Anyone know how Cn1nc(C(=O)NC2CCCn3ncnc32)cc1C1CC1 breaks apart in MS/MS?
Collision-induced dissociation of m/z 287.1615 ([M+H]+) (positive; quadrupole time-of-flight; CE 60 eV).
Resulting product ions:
78.0343[2] C5H4N+, 80.0499[11] C5H6N+, 81.0450[5] C4H5N2+, 94.0655[2], 95.0609[2] C5H7N2+, 105.0449[4] C6H5N2+, 106.0519[2] C6H6N2+, 120.0560[3] C6H6N3+, 122.0719[29] C6H8N3+, 149.0718[100] C8H9N2O+
